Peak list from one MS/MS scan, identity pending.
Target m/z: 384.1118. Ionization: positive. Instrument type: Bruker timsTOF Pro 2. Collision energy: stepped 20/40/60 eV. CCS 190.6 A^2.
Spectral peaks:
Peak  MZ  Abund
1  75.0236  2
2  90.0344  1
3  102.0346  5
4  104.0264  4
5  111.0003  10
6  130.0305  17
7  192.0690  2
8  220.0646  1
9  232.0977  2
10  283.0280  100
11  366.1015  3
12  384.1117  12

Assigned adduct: [M+H]+. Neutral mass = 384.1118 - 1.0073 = 383.1045 Da.
Of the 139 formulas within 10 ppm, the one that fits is C20H18ClN3O3 (+2.2 ppm, RDBE 13).
Breaking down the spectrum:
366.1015 C20H17ClN3O2+, loss of water (H2O)
283.0280 C15H8ClN2O2+, loss of C5H11NO
130.0305 C8H4NO+, loss of C12H15ClN2O2
111.0003 C6H4Cl+, loss of C14H15N3O3
102.0346 C7H4N+, loss of C13H15ClN2O3
Portions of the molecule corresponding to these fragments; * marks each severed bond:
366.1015 *C1(C)CCN(C(=O)c2ccccc2-c2nc(-c3cccc(Cl)c3)no2)C1
283.0280 *C(=O)c1ccccc1-c1nc(-c2cccc(Cl)c2)no1
111.0003 *c1cccc(Cl)c1
Answer: C20H18ClN3O3, CC1(O)CCN(C(=O)c2ccccc2-c2nc(-c3cccc(Cl)c3)no2)C1
